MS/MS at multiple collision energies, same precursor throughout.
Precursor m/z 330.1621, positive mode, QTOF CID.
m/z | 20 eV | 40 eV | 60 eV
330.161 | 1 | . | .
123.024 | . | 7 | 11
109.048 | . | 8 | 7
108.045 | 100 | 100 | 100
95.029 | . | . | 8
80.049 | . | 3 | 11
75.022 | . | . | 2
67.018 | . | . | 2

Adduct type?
[M+H]+
Product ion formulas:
123.024 C7H4FO+, 80.049 C5H6N+
Neutral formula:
C18H20FN3O2
Structure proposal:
Cc1[nH]ccc1C(=O)NC1CCN(C(=O)c2ccccc2F)CC1
